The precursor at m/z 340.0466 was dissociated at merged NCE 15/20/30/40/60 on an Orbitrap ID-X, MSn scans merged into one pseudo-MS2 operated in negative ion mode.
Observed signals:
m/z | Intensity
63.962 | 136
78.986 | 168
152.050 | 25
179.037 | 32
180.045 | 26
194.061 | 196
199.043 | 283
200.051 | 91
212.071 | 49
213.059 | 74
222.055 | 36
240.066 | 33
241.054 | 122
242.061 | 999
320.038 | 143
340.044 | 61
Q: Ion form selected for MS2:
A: [M-H]-
Q: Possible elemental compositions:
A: C9H19Cl2F2N3O2S (-1.3 ppm), C15H13F2NO4S (+1.6 ppm), C18H10ClF2N3 (+2.2 ppm), C11H12FN7OS2 (+2.9 ppm); 48 CHNOPSFCl formulas within 5 ppm
Q: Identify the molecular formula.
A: C15H13F2NO4S
Q: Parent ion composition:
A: C15H12F2NO4S-
Q: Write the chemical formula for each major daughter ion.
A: 320.038 C15H11FNO4S-; 242.061 C14H9FNO2-; 241.054 C14H8FNO2-; 222.055 C14H8NO2-; 213.059 C13H8FNO-; 200.051 C12H7FNO-; 78.986 CH3O2S-; 63.962 O2S-
Q: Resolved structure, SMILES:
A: CC(=O)c1ccc(NS(C)(=O)=O)c(Oc2ccc(F)cc2F)c1
